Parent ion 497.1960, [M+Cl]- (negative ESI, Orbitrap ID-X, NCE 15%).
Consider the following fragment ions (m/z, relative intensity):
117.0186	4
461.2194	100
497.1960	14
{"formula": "C26H30N4O4", "smiles": "Cc1cc(C)cc(C(=O)N2CCCC(C(=O)NCc3cccc(C4(C)NC(=O)NC4=O)c3)C2)c1"}
